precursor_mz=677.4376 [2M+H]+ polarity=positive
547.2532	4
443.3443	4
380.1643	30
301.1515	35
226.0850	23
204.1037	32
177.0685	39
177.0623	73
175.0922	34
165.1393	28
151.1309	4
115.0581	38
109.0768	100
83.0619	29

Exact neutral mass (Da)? 338.2140. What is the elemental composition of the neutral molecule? C17H30N4OS. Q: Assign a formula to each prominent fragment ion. 165.1393 C10H17N2+; 115.0581 C6H11S+; 109.0768 C6H9N2+; 83.0619 C4H7N2+. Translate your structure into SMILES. Cc1nn(C(C)(C)C)cc1C(C)NC(=O)NCC1(C)CCCS1. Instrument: Bruker timsTOF Pro 2. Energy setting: 60 eV. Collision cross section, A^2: 257.2.
